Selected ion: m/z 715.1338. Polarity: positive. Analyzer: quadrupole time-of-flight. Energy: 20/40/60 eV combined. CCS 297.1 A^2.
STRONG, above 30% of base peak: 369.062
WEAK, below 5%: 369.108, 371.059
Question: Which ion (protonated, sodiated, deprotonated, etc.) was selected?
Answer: [2M+Na]+
Question: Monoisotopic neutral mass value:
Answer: 346.0720
Question: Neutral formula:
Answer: C17H15ClN2O4
